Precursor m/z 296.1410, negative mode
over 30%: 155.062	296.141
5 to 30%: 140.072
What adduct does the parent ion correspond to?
[M-H]-
So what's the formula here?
C17H19N3O2
Write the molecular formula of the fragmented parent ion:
C17H18N3O2-
Peak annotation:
155.062 C10H7N2-; 140.072 C7H10NO2-
Assigned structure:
O=C(NC1CCC(O)CC1)c1cnc(-c2ccccc2)nc1
Instrument:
Bruker timsTOF Pro 2
Collision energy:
20/40/60 eV combined
Collision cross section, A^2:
178.6
